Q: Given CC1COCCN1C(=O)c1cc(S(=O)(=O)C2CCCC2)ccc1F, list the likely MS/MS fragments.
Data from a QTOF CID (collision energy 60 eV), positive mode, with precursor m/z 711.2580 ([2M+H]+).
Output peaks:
INTENSE, > 30 % at m/z 255.049,186.986.
MODERATE, 5–30 % at m/z 288.070,230.027.
FAINT, ≤ 5 % at m/z 298.090,256.044,100.075.
CCS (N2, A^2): 247.8
